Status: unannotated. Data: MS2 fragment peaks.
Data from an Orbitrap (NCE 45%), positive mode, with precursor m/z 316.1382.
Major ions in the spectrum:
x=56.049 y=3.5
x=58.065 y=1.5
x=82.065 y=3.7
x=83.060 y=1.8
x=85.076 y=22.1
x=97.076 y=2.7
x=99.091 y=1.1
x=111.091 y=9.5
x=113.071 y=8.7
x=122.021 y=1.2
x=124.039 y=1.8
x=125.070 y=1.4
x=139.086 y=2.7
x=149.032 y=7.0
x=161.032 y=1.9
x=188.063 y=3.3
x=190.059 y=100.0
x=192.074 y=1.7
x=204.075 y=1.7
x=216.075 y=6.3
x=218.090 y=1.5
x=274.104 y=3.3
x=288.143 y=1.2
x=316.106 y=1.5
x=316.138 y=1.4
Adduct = [M+H]+
Neutral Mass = 315.1307
Precursor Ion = C13H17F3N5O+
Fragments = 190.059 C7H7F3N3+, 111.091 C6H11N2+, 85.076 C4H9N2+
Formula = C13H16F3N5O
Rdbe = 7
Groups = lactam, tertiary amine, piperazine, pyrimidine, trifluoromethyl
Smiles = Cc1nc(N2CC(N3CCNC(=O)C3)C2)cc(C(F)(F)F)n1
